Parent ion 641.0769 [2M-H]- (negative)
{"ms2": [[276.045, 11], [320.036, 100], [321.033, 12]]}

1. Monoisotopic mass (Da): 321.0419
2. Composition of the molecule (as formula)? C13H11N3O5S
3. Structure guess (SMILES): CS(=O)(=O)c1cc(NC(=O)c2cncnc2)cc(C(=O)O)c1
4. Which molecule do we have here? 3-methanesulfonyl-5-(pyrimidine-5-amido)benzoic acid
5. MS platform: Bruker timsTOF Pro 2
6. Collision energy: 40 eV
7. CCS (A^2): 263.5
